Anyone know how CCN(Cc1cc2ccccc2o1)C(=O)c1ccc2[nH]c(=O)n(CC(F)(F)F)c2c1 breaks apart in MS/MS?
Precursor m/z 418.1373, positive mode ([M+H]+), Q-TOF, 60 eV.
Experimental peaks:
Ion m/z | I
:-: | :-:
77.040 | 5
103.055 | 6
131.050 | 100
165.047 | 2
187.048 | 5
215.043 | 17
243.039 | 15
Collision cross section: 194.2
